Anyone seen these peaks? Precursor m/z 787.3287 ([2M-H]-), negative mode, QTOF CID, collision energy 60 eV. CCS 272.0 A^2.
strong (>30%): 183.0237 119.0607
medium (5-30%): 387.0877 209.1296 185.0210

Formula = C18H26N4O4S
Fragments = 209.1296 C11H17N2O2-, 183.0237 C7H7N2O2S-, 119.0607 C7H7N2-
Smiles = CC1CCCN(C(=O)C2CC(=O)N(c3cccc(S(N)(=O)=O)c3)C2)C1CN
Name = 3-{4-[2-(aminomethyl)-3-methylpiperidine-1-carbonyl]-2-oxopyrrolidin-1-yl}benzene-1-sulfonamide
